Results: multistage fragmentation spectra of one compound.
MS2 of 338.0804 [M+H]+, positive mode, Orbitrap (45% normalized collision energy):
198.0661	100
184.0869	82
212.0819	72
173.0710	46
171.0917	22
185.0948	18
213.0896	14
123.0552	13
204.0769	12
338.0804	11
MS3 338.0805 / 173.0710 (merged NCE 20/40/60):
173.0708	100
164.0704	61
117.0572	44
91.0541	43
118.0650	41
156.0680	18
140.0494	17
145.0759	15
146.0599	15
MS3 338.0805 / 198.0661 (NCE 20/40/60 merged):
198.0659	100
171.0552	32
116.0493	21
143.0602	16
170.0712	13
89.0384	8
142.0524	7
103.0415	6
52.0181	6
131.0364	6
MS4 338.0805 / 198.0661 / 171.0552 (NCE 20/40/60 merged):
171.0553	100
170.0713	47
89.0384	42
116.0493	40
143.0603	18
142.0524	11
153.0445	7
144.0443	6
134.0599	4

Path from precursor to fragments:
C14H16N3O5S+, minus C4H7NO4S gives C10H9N2O+
C14H16N3O5S+, minus C3H8O4S gives C11H8N3O+, minus CHN gives C10H7N2O+
Neutral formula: C14H15N3O5S
Assigned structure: c1(NC(=O)C(C)S(C)(=O)=O)cccc(-n2ccc(C(=O)O)n2)c1
What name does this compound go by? 1-[3-(2-methanesulfonylpropanamido)phenyl]-1H-pyrazole-3-carboxylic acid
